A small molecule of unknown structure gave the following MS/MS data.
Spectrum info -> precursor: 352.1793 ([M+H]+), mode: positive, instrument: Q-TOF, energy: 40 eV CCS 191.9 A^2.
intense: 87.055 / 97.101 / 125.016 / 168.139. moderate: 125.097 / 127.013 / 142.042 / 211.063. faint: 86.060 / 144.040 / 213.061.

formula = C18H26ClN3O2
groups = amide, urea, benzene ring, aryl chloride
smiles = O=C(CC1CCCCC1)NCCNC(=O)NCc1ccccc1Cl
